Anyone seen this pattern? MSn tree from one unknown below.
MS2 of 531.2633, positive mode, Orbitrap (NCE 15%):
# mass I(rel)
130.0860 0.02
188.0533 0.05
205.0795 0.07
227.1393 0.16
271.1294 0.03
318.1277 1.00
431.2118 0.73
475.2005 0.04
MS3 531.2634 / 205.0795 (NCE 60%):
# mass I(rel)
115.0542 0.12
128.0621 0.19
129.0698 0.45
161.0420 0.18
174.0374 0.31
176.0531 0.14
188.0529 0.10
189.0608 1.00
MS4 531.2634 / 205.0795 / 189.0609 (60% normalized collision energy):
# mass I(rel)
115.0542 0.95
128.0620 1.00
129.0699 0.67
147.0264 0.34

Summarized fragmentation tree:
C27H39N4O5S+, minus C16H26N2O5 gives C11H13N2S+, minus H2N gives C11H11NS+
Ionized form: [M+H]+
Which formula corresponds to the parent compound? C27H38N4O5S
Top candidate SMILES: Cc1ncsc1-c1ccc(CNC(=O)C2CC(O)CN2C(=O)C(NC(=O)OC(C)(C)C)C(C)(C)C)cc1
Proper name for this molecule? (S,R,S)-AHPC-Boc
